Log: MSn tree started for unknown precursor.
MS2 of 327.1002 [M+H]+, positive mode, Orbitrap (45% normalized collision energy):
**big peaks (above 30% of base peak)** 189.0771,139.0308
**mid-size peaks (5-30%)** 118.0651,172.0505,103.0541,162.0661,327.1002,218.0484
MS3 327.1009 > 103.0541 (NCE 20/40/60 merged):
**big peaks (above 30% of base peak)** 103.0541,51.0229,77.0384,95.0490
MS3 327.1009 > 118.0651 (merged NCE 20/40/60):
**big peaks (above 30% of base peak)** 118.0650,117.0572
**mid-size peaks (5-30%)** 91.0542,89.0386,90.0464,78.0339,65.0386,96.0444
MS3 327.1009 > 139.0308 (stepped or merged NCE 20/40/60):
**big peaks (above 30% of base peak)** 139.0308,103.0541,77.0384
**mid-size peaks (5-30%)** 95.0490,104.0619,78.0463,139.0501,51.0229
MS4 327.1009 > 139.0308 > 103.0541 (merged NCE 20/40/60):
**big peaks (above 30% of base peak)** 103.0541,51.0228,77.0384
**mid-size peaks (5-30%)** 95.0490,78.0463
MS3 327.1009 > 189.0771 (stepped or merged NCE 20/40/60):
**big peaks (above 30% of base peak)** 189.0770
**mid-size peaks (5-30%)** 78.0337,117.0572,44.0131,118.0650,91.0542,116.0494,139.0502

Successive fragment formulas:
C17H16ClN4O+ -(C9H9ClN4O)-> C8H7+
C17H16ClN4O+ -(C9H8ClN3O)-> C8H8N+
C17H16ClN4O+ -(C9H8N4O)-> C8H8Cl+ -(ClH)-> C8H7+
C17H16ClN4O+ -(C8H7Cl)-> C9H9N4O+
1. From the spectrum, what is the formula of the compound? C17H15ClN4O
2. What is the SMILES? CC(NC(=O)c1ccc(-n2cccn2)nc1)c1ccc(Cl)cc1
